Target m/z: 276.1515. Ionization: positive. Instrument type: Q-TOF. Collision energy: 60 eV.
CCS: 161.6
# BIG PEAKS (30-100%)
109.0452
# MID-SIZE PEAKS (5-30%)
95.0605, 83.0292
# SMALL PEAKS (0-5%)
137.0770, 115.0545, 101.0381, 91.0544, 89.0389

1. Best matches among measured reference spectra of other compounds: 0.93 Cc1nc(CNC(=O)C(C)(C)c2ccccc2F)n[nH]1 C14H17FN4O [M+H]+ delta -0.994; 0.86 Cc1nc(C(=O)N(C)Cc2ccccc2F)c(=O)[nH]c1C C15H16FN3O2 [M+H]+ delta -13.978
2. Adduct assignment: [M+H]+
3. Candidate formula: C15H18FN3O
4. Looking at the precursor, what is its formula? C15H19FN3O+
5. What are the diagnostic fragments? 109.0452 = fluorobenzyl
6. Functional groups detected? amide, benzene ring, imidazole, aryl fluoride
7. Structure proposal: O=C(NCc1nccn1C)C(C)(C)c1ccccc1F
8. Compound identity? 2-(2-fluorophenyl)-2-methyl-N-[(1-methyl-1H-imidazol-2-yl)methyl]propanamide
